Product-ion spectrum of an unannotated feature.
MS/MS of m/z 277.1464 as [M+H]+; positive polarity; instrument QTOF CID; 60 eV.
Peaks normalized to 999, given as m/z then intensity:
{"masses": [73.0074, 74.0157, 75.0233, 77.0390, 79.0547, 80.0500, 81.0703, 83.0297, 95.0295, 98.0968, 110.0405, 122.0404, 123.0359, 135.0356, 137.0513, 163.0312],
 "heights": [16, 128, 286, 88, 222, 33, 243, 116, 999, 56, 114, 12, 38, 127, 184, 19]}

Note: [M+H]+ assumed; M = 277.1464 - 1.0073 = 276.1391 Da.
For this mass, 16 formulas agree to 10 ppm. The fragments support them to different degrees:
C14H17FN4O +1.8 ppm, 100%
C11H18F2N4O2 -2.4 ppm, 75%
C7H14F2N10 +7.3 ppm, 94%
Second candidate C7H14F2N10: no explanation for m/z 163.0312. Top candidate C14H17FN4O: C8H4FN2O+.
Top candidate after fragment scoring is C14H17FN4O at +1.8 ppm with RDBE 8.
Going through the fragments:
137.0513 C7H6FN2+, loss of C7H12N2O
95.0295 C6H4F+, loss of C8H14N4O
81.0703 C6H9+, loss of C8H9FN4O
79.0547 C6H7+, loss of C8H11FN4O
75.0233 C6H3+, loss of C8H15FN4O
Fragments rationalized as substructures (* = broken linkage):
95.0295 *c1ccc(F)cc1
81.0703 *CC1CCC(*)C1
75.0233 *c1ccc(*)cc1
The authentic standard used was rac-N-{[(1R,3S)-3-aminocyclopentyl]methyl}-3-(4-fluorophenyl)-1,2,4-oxadiazol-5-amine, C14H17FN4O, SMILES NC1CCC(CNc2nc(-c3ccc(F)cc3)no2)C1.
